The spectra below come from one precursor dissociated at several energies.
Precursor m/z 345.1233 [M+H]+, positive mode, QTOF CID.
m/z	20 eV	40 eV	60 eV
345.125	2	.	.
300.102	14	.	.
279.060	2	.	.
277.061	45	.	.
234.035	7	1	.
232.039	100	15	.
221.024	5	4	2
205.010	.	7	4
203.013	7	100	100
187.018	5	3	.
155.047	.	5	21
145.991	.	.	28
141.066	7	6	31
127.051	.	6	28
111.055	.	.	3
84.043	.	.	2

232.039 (C7H10N3O4S+) rules the low-energy spectrum, and 203.013 (C6H7N2O4S+) rules the high-energy one.
{"fragments": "300.102 C12H18N3O4S+; 277.061 C8H13N4O5S+; 232.039 C7H10N3O4S+; 203.013 C6H7N2O4S+; 145.991 C4H4NO3S+; 141.066 C6H9N2O2+; 127.051 C5H7N2O2+", "formula": "C13H20N4O5S", "smiles": "Cn1cc(S(=O)(=O)N(CC(N)=O)C2CCCC2)c(=O)n(C)c1=O", "name": "2-(N-cyclopentyl-1,3-dimethyl-2,4-dioxo-1,2,3,4-tetrahydropyrimidine-5-sulfonamido)acetamide"}
